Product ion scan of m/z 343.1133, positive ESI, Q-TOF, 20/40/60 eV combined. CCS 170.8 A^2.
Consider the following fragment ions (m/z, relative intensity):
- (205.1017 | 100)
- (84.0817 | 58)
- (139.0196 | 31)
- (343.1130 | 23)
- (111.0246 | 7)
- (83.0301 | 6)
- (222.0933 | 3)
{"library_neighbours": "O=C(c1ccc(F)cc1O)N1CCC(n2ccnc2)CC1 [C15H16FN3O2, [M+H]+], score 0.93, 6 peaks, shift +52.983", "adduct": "[M+H]+", "neutral_mass": "342.1050", "candidate_formulas": "C15H19FN2O4S (+3.1 ppm), C14H27ClO3S2 (-8.7 ppm), C7H18ClF3N6O4 (+8.8 ppm); 88 CHNOPSFCl formulas within 10 ppm", "formula": "C15H19FN2O4S", "fragments": "222.0933 C12H13FNO2+; 139.0196 C7H4FO2+; 111.0246 C6H4FO+; 84.0817 C5H10N+; 83.0301 C5H4F+", "smiles": "O=C(c1cc(F)ccc1O)N1CCCC(N2CCCS2(=O)=O)C1"}
